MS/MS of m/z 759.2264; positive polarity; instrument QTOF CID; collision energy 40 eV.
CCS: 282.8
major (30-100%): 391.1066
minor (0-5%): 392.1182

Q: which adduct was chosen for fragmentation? [2M+Na]+. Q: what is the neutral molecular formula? C20H17FN2O4. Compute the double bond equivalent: 13.
